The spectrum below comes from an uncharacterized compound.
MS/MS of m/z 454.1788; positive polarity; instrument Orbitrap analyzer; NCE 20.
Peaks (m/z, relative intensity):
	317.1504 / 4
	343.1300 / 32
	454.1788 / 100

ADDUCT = [M+H]+
FRAGMENTS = 343.1300 C19H15N6O+, 317.1504 C18H17N6+
FORMULA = C25H20FN7O
GROUPS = aniline nitrogen; urea; benzene ring; pyrazole; pyrimidine; aryl fluoride
NAME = SP-96
SMILES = c1ccc(NC(=O)Nc2cccc(Nc3ncnc4cc(-c5cnn(C)c5)ccc34)c2)cc1F
